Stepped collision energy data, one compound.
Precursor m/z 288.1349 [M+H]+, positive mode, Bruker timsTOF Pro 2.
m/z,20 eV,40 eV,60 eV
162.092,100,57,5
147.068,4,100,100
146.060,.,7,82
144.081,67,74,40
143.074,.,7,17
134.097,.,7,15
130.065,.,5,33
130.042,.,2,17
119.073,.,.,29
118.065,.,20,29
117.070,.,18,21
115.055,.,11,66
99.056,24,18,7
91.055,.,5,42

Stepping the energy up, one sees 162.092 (C10H12NO+) lose its lead to 147.068 (C9H9NO+).
Fragments: 162.092 C10H12NO+; 147.068 C9H9NO+; 146.060 C9H8NO+; 144.081 C10H10N+; 143.074 C10H9N+; 134.097 C9H12N+; 130.065 C9H8N+; 119.073 C8H9N+
Formula: C15H17N3O3
Smiles: Cc1cc(NC(=O)CNc2cccc3c2CC(O)C3)no1
